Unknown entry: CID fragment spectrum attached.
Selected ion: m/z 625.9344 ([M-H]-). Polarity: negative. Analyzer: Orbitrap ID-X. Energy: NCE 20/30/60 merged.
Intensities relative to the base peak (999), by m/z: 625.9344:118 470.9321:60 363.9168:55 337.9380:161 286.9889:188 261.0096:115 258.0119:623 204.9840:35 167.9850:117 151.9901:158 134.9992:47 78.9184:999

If [M-H]- is correct, the neutral compound is 625.9344 + 1.0073 = 626.9417 Da.
Allowing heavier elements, C24H17BrCl2FN3O5S fits at -2.6 ppm (RDBE 16).
Formulas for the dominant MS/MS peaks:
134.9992 C3H5NO3S-, loss of C21H11BrCl2FN2O2
78.9184 Br-, loss of C24H16Cl2FN3O5S; bromide
Our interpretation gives Elsulfavirine (C24H17BrCl2FN3O5S): c1(Oc2cc(Cl)cc(C#N)c2)c(Br)ccc(CC(=O)Nc2ccc(S(=O)(=O)NC(=O)CC)cc2Cl)c1F
